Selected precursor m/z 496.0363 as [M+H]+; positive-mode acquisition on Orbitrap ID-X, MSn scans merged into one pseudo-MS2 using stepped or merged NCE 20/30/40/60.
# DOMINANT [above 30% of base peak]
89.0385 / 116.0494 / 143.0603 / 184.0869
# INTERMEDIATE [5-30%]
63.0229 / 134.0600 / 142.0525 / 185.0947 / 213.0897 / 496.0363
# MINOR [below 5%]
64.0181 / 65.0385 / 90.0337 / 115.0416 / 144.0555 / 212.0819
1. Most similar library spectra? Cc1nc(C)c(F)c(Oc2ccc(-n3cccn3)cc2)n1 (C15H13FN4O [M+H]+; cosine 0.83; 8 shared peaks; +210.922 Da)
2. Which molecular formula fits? C16H10F9N3O3S
3. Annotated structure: Cc1nnc2n1-c1ccccc1C(OS(=O)(=O)C(F)(F)C(F)(F)C(F)(F)C(F)(F)F)=CC2
